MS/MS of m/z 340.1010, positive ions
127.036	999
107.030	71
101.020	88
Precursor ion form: [M+H]+. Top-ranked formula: C17H11F2N5O. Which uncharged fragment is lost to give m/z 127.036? C10H7N5O. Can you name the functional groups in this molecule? benzene ring, pyrazole, aryl fluoride. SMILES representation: O=c1c2cnn(-c3ccccc3)c2nnn1Cc1ccc(F)cc1F. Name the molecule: 3-[(2,4-difluorophenyl)methyl]-7-phenyl-3H,4H,7H-pyrazolo[3,4-d][1,2,3]triazin-4-one. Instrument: Bruker timsTOF Pro 2. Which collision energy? 60 eV. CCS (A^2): 174.1.
